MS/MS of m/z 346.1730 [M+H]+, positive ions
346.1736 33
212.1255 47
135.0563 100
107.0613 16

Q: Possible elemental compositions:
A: C19H21F2N3O (+1.3 ppm), C17H26F2NO2P (-3.5 ppm), C18H23N3O4 (-9.1 ppm); 46 CHNOPSFCl formulas within 10 ppm
Q: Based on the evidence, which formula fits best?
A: C19H21F2N3O
Q: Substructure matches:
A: amide, benzene ring, piperidine, pyrimidine, aryl fluoride
Q: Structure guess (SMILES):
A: O=C(CCc1ccncn1)N1CCC(Cc2ccc(F)c(F)c2)CC1
Q: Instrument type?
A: Bruker timsTOF Pro 2
Q: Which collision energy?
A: 20 eV
Q: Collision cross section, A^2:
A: 186.7
